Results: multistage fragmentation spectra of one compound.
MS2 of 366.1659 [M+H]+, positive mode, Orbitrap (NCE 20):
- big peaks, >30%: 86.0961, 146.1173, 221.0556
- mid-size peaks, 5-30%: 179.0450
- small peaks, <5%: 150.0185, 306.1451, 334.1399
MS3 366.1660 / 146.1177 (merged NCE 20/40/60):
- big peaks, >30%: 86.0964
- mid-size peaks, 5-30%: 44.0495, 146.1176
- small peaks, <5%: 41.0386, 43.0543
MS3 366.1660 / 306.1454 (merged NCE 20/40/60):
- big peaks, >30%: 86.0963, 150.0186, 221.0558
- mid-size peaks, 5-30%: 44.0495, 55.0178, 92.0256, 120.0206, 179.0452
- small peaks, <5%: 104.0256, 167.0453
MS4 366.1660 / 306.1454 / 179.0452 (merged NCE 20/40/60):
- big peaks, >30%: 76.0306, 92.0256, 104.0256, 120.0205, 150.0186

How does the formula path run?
C17H24N3O6+, minus C10H8N2O4 gives C7H16NO2+
C17H24N3O6+, minus C2H4O2 gives C15H20N3O4+, minus C7H13NO gives C8H7N2O3+
Which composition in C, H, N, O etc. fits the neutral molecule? C17H23N3O6. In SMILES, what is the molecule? COC(=O)C(CC(C)C)NC(=O)CCNC(=O)c1ccc([N+](=O)[O-])cc1.
